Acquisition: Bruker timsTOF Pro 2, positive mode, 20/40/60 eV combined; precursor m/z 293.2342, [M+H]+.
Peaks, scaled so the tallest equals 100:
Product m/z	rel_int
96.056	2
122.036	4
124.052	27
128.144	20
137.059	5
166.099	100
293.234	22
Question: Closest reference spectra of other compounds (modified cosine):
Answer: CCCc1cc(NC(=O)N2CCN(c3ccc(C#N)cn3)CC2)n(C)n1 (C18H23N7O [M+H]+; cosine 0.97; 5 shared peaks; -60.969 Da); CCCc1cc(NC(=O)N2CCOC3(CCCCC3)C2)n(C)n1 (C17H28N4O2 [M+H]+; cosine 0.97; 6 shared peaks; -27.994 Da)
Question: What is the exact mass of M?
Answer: 292.2263
Question: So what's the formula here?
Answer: C16H28N4O
Question: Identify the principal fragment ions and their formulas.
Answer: 166.099 C8H12N3O+; 137.059 C6H7N3O+; 128.144 C8H18N+; 124.052 C5H6N3O+; 122.036 C5H4N3O+
Question: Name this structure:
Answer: 4-ethyl-N-(1-methyl-3-propyl-1H-pyrazol-5-yl)azepane-1-carboxamide
Question: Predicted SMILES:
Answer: CCCc1cc(NC(=O)N2CCCC(CC)CC2)n(C)n1
